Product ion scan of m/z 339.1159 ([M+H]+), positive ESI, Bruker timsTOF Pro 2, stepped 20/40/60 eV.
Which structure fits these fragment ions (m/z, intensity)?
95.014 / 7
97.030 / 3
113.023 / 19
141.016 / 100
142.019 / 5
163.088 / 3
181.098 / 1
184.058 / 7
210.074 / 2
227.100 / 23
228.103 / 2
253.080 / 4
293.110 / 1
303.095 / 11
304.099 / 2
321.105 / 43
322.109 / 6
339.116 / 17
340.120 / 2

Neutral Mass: 338.1078
Formula: C16H16F2N2O4
Fragments: 321.105 C16H15F2N2O3+; 303.095 C16H13F2N2O2+; 253.080 C12H11F2N2O2+; 227.100 C11H13F2N2O+; 184.058 C9H8F2NO+; 141.016 C7H3F2O+; 113.023 C5H5O3+
Groups: carboxylic acid; amide; benzene ring; piperazine; aryl fluoride
Smiles: O=C(c1c(F)cccc1F)N1CCN(C(=O)C2(C(=O)O)CC2)CC1
